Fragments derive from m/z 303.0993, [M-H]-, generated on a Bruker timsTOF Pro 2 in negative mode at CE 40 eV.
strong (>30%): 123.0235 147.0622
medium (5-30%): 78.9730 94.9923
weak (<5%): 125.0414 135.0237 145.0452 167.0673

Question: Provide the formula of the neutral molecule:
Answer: C13H18F2N2O2S
Question: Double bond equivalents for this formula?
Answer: 5
Question: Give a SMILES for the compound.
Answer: CCNS(=O)(=O)N1CCCC(c2cc(F)ccc2F)C1
